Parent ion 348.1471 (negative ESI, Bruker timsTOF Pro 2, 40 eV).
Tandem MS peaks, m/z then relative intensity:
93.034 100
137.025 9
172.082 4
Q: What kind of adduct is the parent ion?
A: [M-H]-
Q: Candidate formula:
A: C18H23NO6
Q: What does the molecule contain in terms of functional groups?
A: carboxylic acid; amide; benzene ring; morpholine
Q: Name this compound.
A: 2-(4-{2-[(oxolan-2-yl)methoxy]benzoyl}morpholin-2-yl)acetic acid
Q: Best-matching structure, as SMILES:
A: O=C(O)CC1CN(C(=O)c2ccccc2OCC2CCCO2)CCO1
